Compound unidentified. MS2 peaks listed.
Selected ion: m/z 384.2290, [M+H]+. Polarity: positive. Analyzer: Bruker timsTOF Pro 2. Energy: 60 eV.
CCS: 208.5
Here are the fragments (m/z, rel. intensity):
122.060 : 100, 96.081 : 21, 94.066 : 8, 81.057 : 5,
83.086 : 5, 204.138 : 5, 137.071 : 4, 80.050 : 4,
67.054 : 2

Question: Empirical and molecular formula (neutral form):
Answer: C22H29N3O3
Question: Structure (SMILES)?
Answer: COc1cc(NC(=O)c2cc(C)n(C3CCCCC3)c2C)ccc1NC(C)=O
